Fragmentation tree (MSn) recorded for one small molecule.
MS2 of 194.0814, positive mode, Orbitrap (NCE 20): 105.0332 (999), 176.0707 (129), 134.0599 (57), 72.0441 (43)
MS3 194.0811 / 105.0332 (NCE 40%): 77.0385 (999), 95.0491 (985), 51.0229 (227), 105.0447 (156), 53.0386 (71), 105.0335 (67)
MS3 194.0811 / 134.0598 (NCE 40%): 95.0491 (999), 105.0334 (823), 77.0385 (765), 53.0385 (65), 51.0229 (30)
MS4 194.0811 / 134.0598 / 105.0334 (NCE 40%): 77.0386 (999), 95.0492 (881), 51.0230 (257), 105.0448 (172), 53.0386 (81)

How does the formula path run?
C10H12NO3+, minus C3H7NO2 gives C7H5O+
C10H12NO3+, minus C2H4O2 gives C8H8NO+, minus CH3N gives C7H5O+
Note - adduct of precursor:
[M+H]+
Give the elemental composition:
C10H11NO3
Name:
Betamipron
Structure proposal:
O=C(O)CCNC(=O)c1ccccc1
